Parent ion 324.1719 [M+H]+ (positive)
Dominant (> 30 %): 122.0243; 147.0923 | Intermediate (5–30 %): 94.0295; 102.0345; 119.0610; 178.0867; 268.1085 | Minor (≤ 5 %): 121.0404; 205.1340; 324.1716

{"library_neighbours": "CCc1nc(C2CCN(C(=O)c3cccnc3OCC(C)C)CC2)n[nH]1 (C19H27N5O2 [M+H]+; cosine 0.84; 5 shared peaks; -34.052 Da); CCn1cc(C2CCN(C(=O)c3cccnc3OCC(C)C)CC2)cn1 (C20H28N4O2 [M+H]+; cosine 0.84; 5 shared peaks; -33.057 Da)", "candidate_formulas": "C13H23F2N3O4 (-3.2 ppm), C10H23FN7O2P (+3.5 ppm), C19H21N3O2 (+3.9 ppm), C14H27FNO4P (-4.8 ppm), C24H21N (-8.6 ppm); 26 CHNOPSFCl formulas within 10 ppm", "formula": "C19H21N3O2", "precursor_ion": "C19H22N3O2+", "neutral_losses": "C4H8 (butene) to 268.1085", "smiles": "C#Cc1ccnc(N(CC)C(=O)c2cccnc2OCC(C)C)c1", "instrument": "Bruker timsTOF Pro 2", "collision_energy": "stepped 20/40/60 eV", "ccs": "179.5"}
